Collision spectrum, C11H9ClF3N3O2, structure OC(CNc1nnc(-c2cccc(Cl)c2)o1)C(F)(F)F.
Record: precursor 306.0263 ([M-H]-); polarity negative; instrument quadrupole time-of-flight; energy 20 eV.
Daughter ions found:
#1 mz 151.0067; ab 3
#2 mz 154.0069; ab 11
#3 mz 193.0057; ab 8
#4 mz 236.0236; ab 100
#5 mz 306.0274; ab 26
